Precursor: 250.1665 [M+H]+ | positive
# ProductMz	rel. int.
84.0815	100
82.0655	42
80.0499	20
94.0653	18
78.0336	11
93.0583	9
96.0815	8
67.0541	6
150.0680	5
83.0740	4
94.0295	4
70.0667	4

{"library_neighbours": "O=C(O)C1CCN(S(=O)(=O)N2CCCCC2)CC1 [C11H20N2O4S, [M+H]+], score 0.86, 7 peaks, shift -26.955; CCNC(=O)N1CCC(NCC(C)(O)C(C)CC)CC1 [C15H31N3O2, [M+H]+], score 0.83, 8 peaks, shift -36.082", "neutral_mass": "249.1590", "formula": "C12H19N5O", "fragments": "94.0653 C6H8N+, 84.0815 C5H10N+, 82.0655 C5H8N+, 80.0499 C5H6N+, 78.0336 C5H4N+", "diagnostic_ions": "84.0815 = tetrahydropyridinium (piperidine type)", "name": "1-(3-aminopiperidin-1-yl)-2-(4-cyclopropyl-1H-1,2,3-triazol-1-yl)ethan-1-one", "smiles": "NC1CCCN(C(=O)Cn2cc(C3CC3)nn2)C1", "instrument": "Bruker timsTOF Pro 2", "collision_energy": "60 eV", "ccs": "160.5"}
